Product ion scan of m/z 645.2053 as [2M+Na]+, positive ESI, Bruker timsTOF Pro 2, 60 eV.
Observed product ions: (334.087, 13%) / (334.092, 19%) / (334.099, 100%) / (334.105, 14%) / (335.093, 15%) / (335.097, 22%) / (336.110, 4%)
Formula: C17H14FN3O2
Rdbe: 12
